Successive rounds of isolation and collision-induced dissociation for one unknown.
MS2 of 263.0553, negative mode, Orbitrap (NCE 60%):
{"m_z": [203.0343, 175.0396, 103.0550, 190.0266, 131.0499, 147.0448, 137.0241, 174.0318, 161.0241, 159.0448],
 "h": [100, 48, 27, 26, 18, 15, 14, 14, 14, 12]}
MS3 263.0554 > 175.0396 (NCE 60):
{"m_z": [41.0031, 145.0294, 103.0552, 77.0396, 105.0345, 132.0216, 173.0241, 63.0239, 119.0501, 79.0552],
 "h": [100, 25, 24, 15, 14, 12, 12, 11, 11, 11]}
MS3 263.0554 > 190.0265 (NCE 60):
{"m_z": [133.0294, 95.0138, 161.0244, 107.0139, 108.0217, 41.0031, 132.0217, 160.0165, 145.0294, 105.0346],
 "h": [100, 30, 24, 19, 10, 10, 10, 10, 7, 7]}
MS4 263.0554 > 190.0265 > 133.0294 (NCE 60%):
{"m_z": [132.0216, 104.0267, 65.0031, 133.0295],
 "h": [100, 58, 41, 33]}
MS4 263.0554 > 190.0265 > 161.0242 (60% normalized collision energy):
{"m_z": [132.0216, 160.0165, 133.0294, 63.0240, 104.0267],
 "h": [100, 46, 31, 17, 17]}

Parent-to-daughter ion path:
C13H11O6- -(C3H4O3)-> C10H7O3-
C13H11O6- -(C3H5O2)-> C10H6O4- -(C2HO2)-> C8H5O2-
C13H11O6- -(C3H5O2)-> C10H6O4- -(CHO)-> C9H5O3-
Adduct	[M-H]-
Formula	C13H12O6
Np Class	Polyketides; Chromanes; Chromones
Smiles	c12c(oc3cc(O)c(O)cc3c1=O)CC(C)(O)OC2
Name	Penialidin F
Reported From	Penicillium simplicissimum, Penicillium janthinellum, Penicillium ianthinellum
